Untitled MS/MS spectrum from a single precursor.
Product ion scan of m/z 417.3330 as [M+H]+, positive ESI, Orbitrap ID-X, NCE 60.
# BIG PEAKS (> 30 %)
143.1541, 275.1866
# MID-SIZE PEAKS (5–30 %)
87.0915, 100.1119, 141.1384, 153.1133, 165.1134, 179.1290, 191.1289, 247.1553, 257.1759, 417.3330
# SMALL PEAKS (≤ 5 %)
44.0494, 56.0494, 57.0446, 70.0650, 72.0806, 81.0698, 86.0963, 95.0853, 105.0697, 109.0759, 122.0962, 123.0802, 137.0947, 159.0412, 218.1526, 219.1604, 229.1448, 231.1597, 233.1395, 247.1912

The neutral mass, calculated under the [M+H]+ assumption, is 417.3330 - 1.0073 = 416.3257 Da.
9 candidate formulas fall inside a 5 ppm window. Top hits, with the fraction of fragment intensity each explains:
C23H48N2S2 -0.4 ppm, 43%
C23H40N6O -1.5 ppm, 99%
C22H44N2O5 +1.7 ppm, 43%
C20H41FN6O2 -4.3 ppm, 49%
C23H45FN2OS +4.9 ppm, 45%
The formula C23H40N6O best accounts for the observed fragments, at -1.5 ppm and RDBE 7.
Explained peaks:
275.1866 C15H23N4O+, loss of C8H18N2
257.1759 C15H21N4+, loss of C8H20N2O
247.1553 C13H19N4O+, loss of C10H22N2
165.1134 C8H13N4+, loss of C15H28N2O
153.1133 C7H13N4+, loss of C16H28N2O
143.1541 C8H19N2+, loss of C15H22N4O
141.1384 C8H17N2+, loss of C15H24N4O
100.1119 C6H14N+, loss of C17H27N5O
87.0915 C4H11N2+, loss of C19H30N4O
It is 1-(4-BUTYLPIPERAZIN-1-YL)-3-{1-[6-(PROPYLAMINO)PYRIMIDIN-4-YL]PIPERIDIN-4-YL}PROPAN-1-ONE, C23H40N6O; SMILES string CCCCN1CCN(C(=O)CCC2CCN(c3cc(NCCC)ncn3)CC2)CC1.
